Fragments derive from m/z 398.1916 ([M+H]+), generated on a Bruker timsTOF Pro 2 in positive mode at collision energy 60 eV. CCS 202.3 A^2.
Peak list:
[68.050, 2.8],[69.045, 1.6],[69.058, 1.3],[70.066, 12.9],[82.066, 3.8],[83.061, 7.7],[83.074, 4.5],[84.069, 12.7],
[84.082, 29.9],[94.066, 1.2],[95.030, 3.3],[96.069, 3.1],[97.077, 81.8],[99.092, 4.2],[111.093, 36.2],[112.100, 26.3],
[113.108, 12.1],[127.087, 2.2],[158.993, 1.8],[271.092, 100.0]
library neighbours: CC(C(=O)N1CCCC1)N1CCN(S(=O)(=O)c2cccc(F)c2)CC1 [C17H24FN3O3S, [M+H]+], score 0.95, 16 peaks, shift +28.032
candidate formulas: C19H28FN3O3S (+2.0 ppm), C19H23N7O3 (-4.8 ppm), C22H27N3O2S (+4.8 ppm); 82 CHNOPSFCl formulas within 10 ppm
formula: C19H28FN3O3S
fragments: 271.092 C12H16FN2O2S+, 111.093 C6H11N2+, 97.077 C5H9N2+
smiles: CC(C(=O)NC1CCCCC1)N1CCN(S(=O)(=O)c2cccc(F)c2)CC1
